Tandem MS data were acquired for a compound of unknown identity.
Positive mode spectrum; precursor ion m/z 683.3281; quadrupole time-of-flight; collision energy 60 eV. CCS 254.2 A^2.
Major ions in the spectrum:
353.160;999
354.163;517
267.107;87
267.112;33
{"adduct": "[2M+Na]+", "neutral_mass": "330.1692", "precursor_ion": "C34H44N8NaO6+", "formula": "C17H22N4O3", "groups": "amide, methoxy, pyrrolidine, furan", "smiles": "COCc1n[nH]c(C2CN(C(=O)c3coc(C)c3)CC2C2CC2)n1"}
